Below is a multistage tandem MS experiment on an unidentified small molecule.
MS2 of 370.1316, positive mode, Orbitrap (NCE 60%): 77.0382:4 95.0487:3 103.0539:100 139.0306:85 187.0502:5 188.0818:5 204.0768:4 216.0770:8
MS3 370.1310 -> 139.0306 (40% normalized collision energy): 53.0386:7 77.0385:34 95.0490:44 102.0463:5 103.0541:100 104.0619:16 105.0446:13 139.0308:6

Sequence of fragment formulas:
C20H21ClN3O2+ -(C12H13N3O2)-> C8H8Cl+
Q: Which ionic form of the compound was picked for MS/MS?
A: [M+H]+
Q: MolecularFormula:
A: C20H20ClN3O2
Q: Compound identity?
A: 3-{[2-(4-chlorophenyl)ethyl]amino}-1-(2-ethoxyphenyl)-1,2-dihydropyrazin-2-one
Q: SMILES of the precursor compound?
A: c1cccc(-n2ccnc(NCCc3ccc(Cl)cc3)c2=O)c1OCC
